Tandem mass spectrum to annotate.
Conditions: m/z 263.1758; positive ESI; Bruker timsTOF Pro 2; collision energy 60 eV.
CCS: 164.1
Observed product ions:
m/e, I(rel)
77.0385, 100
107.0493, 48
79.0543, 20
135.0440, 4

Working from [M+H]+: M = 263.1758 - 1.0073 = 262.1685 Da.
Within 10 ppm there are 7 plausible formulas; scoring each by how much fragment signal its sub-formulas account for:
C8H22N8S -1.1 ppm, 14%
C15H22N2O2 +1.5 ppm, 100%
C10H23ClN6 +4.8 ppm, 30%
C8H19FN8O +7.4 ppm, 14%
Going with C15H22N2O2 here - most fragments fit it, +1.5 ppm off, RDBE 6.
So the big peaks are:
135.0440 C8H7O2+, loss of C7H16N2
107.0493 C7H7O+, loss of C8H16N2O
79.0543 C6H7+, loss of C9H16N2O2
77.0385 C6H5+, loss of C9H18N2O2; phenyl
Possible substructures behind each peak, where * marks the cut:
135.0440 *C(=O)c1cc(O)ccc1C
107.0493 *c1cc(O)ccc1C
Spectrum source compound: Cc1ccc(O)cc1C(=O)N1CC(C)N(C)CC1C, C15H22N2O2.
